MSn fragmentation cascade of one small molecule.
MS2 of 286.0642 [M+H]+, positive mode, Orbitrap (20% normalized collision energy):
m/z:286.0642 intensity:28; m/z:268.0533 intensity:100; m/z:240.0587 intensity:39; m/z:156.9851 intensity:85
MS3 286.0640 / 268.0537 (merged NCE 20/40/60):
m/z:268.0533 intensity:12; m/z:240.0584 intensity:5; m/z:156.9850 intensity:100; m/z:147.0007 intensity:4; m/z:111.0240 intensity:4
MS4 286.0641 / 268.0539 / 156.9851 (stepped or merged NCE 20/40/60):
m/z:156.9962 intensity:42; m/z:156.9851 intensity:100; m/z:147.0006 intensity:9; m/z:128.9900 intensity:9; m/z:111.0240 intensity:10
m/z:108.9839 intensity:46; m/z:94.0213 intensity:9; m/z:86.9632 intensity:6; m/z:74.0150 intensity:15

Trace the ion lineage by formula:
C13H14ClFNO3+, minus H2O gives C13H12ClFNO2+, minus C6H9NO gives C7H3ClFO+
Formula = C13H13ClFNO3
Smiles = O=C(O)C1CCCN(C(=O)c2cc(Cl)ccc2F)C1
